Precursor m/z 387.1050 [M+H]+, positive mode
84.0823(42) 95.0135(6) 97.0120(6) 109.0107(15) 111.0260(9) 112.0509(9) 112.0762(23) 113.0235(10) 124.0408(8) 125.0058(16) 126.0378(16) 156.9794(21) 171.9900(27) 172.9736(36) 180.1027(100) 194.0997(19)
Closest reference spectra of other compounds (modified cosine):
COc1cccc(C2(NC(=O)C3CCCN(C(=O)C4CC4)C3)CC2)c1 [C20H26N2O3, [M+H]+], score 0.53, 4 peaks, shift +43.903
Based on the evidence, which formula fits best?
C16H22N2O5S2
What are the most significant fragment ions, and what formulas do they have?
172.9736 C6H5O2S2+, 171.9900 C6H6NOS2+, 156.9794 C6H5OS2+, 112.0762 C6H10NO+, 84.0823 C5H10N+
Class-specific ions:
84.0823 = tetrahydropyridinium (piperidine type)
Groups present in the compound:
carboxylic acid; amide; sulfonamide; piperidine; thiophene
Compound:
rac-(1R,2R)-2-({2-[5-(piperidine-1-sulfonyl)thiophen-2-yl]ethyl}carbamoyl)cyclopropane-1-carboxylic acid
Any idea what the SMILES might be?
OC(=O)C1CC1C(=O)NCCc1ccc(S(=O)(=O)N2CCCCC2)s1
Which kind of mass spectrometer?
Bruker timsTOF Pro 2
Which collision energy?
40 eV
Collision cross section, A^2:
176.4
